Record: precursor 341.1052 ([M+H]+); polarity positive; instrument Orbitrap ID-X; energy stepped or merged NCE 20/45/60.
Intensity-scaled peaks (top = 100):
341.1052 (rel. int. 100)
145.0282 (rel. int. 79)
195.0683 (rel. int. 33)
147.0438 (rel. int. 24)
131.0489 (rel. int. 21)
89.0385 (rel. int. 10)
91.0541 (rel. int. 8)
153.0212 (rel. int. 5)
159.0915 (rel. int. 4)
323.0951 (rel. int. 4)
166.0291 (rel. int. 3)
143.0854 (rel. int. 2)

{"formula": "C19H17ClN2O2", "smiles": "O=C(Nc1cccc(Cl)c1N1CCCC1)c1cc2ccccc2o1"}
